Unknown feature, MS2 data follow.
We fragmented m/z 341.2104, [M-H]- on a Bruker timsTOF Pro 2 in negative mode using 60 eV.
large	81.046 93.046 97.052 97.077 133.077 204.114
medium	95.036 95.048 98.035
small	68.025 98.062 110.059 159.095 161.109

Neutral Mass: 342.2168
Precursor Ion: C18H25N6O-
Fragments: 204.114 C11H14N3O-; 97.077 C5H9N2-; 93.046 C5H5N2-
Formula: C18H26N6O
Smiles: CC1CN(c2ccccn2)CC1C(=O)NCc1ncnn1C(C)(C)C
